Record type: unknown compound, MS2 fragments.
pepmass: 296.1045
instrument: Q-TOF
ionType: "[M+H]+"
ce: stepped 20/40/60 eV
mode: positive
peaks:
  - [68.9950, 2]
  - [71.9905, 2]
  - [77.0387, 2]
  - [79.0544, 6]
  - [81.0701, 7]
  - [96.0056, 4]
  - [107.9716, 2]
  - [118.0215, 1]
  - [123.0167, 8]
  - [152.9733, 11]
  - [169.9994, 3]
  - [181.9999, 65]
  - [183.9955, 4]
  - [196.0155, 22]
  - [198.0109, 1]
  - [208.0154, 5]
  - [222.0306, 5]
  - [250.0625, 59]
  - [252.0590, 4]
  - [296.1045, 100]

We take [M+H]+, so the intact neutral weighs 296.1045 - 1.0073 = 295.0972 Da.
Formula: C11H16F3N3OS, +2.1 ppm, RDBE 4 (one of 35 candidates at 10 ppm).
Diagnostic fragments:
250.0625 C9H11F3N3S+, loss of ethanol (C2H6O)
222.0306 C7H7F3N3S+, loss of C4H10O
208.0154 C6H5F3N3S+, loss of C5H12O
196.0155 C5H5F3N3S+, loss of C6H12O
181.9999 C4H3F3N3S+, loss of C7H14O
152.9733 C3F3N2S+, loss of C8H17NO
81.0701 C6H9+, loss of C5H8F3N3OS
79.0544 C6H7+, loss of C5H10F3N3OS
Cleavage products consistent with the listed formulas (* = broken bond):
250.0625 *CC1CCN(c2nnc(C(F)(F)F)s2)CC1
222.0306 *CCN(CC*)c1nnc(C(F)(F)F)s1
152.9733 *c1nnc(C(F)(F)F)s1
Correct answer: n1nc(C(F)(F)F)sc1N1CCC(COCC)CC1 with formula C11H16F3N3OS
